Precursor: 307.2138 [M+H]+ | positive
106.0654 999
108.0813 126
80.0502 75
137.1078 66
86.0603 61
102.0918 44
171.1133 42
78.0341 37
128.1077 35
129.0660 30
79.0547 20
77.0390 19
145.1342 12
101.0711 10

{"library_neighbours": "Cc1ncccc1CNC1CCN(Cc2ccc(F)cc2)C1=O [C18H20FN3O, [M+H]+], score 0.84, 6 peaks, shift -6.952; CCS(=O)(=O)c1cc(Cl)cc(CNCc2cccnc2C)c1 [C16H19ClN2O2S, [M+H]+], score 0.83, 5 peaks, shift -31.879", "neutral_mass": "306.2056", "formula": "C16H26N4O2", "fragments": "137.1078 C8H13N2+; 108.0813 C7H10N+; 106.0654 C7H8N+; 86.0603 C4H8NO+; 80.0502 C5H6N+", "smiles": "CC(C)NC(=O)CC(C)NC(=O)N(C)C(C)c1cccnc1", "instrument": "Bruker timsTOF Pro 2", "collision_energy": "40 eV", "ccs": "175.3"}
